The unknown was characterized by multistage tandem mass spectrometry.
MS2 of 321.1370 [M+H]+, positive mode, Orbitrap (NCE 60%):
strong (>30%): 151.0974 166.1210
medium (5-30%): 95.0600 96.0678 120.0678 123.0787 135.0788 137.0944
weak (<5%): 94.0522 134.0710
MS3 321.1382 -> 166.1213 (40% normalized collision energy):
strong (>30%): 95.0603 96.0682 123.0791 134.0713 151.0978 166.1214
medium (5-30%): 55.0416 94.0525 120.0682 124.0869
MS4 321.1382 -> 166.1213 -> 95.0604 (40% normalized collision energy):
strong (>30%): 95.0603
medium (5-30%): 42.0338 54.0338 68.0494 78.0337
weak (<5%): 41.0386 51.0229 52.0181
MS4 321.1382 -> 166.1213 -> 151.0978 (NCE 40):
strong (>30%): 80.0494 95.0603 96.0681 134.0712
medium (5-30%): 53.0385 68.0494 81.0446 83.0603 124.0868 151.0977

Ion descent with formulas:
C15H21N4O2S+ -(C7H7O2S)-> C8H14N4+ -(CH3)-> C7H11N4+
1. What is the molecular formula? C15H20N4O2S
2. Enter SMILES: Cc1nc(N(C)C)nc(C)c1NS(=O)(=O)Cc1ccccc1
